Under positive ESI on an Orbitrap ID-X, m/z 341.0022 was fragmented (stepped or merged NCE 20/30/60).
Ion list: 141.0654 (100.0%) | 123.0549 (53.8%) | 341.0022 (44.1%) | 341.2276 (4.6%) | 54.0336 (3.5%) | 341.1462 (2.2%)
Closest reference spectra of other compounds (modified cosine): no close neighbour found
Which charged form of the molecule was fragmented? [M+H]+
If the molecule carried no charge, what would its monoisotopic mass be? 339.9952
Which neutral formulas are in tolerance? C8H15ClFO7PS (+0.2 ppm), C13H10Cl2N4OS (-0.9 ppm), C9H9ClN2O10 (+1.0 ppm), C10H4F4N2O7 (-1.6 ppm); 68 CHNOPSFCl formulas within 5 ppm
Molecular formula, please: C13H10Cl2N4OS
Structure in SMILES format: Cc1cc(C(=O)Nc2nc3c(Cl)c(Cl)ccc3s2)nn1C
